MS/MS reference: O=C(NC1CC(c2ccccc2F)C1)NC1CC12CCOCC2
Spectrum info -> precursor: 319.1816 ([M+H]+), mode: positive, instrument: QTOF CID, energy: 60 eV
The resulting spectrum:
++ (5–30 %): 79.0550 / 93.0702 [C7H9+] / 94.0658 / 134.0534 [C9H7F+]
+++ (> 30 %): 77.0392 / 91.0552 / 109.0452 [C7H6F+] / 111.0811 [C7H11O+]
CCS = 267.4
